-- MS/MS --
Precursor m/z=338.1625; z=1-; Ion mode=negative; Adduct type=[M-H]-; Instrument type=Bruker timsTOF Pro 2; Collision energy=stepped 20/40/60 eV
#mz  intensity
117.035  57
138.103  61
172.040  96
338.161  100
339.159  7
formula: C18H21N5O2
smiles: O=C(NCc1coc2ccccc12)N1CCC(Cn2cnnc2)CC1
